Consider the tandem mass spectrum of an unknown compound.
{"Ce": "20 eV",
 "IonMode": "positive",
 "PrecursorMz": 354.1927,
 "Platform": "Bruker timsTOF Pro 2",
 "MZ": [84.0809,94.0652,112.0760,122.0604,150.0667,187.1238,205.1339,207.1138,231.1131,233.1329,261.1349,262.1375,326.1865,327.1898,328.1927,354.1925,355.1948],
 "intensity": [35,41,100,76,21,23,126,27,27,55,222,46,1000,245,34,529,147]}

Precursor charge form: [M+H]+. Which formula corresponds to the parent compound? C19H23N5O2. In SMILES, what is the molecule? O=C(Nc1ccccc1)C1CCCN(C(=O)C2CCc3[nH]nnc3C2)C1.
